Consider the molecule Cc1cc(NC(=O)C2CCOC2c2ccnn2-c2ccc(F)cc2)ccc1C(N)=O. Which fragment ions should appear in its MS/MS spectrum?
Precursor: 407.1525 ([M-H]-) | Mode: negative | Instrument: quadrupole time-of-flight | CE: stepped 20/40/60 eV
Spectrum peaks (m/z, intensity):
30-100%	106.0667 [C7H8N-]	149.0722 [C8H9N2O-]	407.1535 [C22H20FN4O3-]
5-30%	131.0617 [C8H7N2-]	134.0419	185.0523 [C11H6FN2-]	229.0408
0-5%	161.0517 [C9H6FN2-]	199.0665 [C12H8FN2-]	201.0834 [C12H10FN2-]
